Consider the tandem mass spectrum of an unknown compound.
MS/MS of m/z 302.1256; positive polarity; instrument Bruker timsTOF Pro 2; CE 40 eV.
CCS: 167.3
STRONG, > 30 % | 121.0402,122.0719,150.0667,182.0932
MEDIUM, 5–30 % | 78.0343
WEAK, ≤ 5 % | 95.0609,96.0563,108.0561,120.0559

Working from [M+H]+: M = 302.1256 - 1.0073 = 301.1183 Da.
Considering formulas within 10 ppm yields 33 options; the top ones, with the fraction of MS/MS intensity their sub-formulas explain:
C11H16FN5O4 -1.0 ppm, 100%
C12H20N3O4P -2.7 ppm, 100%
C14H15N5O3 +2.8 ppm, 100%
Rather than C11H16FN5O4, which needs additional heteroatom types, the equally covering C14H15N5O3 is selected (+2.8 ppm, RDBE 10).
The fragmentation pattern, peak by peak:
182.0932 C8H12N3O2+, loss of C6H4N2O
150.0667 C7H8N3O+, loss of C7H8N2O2
122.0719 C6H8N3+, loss of C8H8N2O3
121.0402 C6H5N2O+, loss of C8H11N3O2
95.0609 C5H7N2+, loss of C9H9N3O3
78.0343 C5H4N+, loss of C9H12N4O3
Cleavage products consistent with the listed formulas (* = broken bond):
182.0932 *c1nnc2n1CC(C(=O)OC)CC2
122.0719 *c1nnc2n1CC(*)CC2
121.0402 *C(=O)Nc1ccccn1
95.0609 *Nc1ccccn1
Everything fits COC(=O)C1CCc2nnc(C(=O)Nc3ccccn3)n2C1, a C14H15N5O3 molecule.
